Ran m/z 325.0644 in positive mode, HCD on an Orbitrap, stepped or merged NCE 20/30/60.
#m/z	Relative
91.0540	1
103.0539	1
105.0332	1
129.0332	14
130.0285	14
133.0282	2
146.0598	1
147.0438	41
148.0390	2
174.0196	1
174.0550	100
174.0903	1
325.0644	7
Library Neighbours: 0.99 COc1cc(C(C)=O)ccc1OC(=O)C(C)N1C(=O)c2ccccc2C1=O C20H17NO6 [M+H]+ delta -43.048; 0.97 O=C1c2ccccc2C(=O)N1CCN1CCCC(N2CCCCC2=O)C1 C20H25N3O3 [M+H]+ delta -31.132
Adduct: [M+H]+
Formula: C17H12N2O3S
Fragments: 174.0550 C10H8NO2+; 130.0285 C8H4NO+; 129.0332 C9H5O+
Groups: imide, thioether, benzene ring
Smiles: O=C1c2ccccc2C(=O)N1CCSc1nc2ccccc2o1
